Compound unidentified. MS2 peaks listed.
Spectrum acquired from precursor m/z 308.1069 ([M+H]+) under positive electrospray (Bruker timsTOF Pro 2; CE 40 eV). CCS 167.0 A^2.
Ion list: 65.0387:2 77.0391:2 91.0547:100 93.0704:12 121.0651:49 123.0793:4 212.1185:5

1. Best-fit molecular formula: C14H17N3O3S
2. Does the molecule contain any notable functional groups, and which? methoxy; benzene ring
3. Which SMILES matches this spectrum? COc1ccccc1CS(=O)(=O)Cc1nc(C2CC2)n[nH]1
